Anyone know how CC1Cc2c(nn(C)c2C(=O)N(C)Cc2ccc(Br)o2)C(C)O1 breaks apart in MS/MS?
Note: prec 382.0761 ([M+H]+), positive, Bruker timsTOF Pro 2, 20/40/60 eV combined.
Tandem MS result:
80.049 : 0.05, 94.065 : 0.05, 121.077 : 0.21, 123.092 : 0.06, 130.950 : 0.43, 149.072 : 0.21, 158.945 : 0.59, 162.103 : 0.15, 164.083 : 0.03, 180.114 : 0.04, 206.130 : 0.09, 222.124 : 0.11, 224.140 : 0.11, 382.077 : 1.00
Collision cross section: 179.5
